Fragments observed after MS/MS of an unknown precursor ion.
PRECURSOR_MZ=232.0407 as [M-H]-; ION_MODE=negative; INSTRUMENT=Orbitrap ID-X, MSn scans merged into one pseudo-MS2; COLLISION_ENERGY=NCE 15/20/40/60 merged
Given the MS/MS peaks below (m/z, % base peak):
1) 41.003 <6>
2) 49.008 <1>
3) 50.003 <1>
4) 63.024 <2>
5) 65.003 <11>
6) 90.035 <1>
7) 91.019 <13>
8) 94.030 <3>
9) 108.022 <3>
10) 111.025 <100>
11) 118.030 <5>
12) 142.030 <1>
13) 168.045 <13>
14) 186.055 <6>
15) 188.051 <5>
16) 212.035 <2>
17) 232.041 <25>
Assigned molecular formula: C12H8FNO3
Candidate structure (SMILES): O=C(O)c1ccnc(Oc2ccccc2F)c1
